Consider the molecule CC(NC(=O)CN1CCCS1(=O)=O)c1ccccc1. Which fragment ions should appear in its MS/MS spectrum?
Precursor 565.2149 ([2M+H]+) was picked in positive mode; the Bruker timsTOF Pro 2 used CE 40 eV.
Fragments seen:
strong (>30%): 179.049 105.071 134.028
medium (5-30%): 283.110 103.055
weak (<5%): 136.021 181.044
